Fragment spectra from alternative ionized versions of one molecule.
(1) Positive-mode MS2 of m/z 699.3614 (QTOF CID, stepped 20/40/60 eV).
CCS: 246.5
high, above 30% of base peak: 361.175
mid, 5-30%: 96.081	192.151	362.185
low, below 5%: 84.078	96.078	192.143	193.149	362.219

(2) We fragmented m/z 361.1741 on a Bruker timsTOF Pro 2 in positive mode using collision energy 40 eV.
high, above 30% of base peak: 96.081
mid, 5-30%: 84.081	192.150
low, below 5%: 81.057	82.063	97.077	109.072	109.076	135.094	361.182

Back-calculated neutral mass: 338.1861 from 699.3614 as [2M+Na]+; 338.1849 from 361.1741 as [M+Na]+.
Neutral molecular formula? C18H22N6O
Which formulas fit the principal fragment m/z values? from the [M+Na]+ precursor, 192.150 C11H18N3+, 109.076 C6H9N2+, 96.081 C6H10N+, 84.081 C5H10N+
What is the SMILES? Cc1cc(C)n(CC2CCCN2Cc2nc(-c3ccccn3)no2)n1
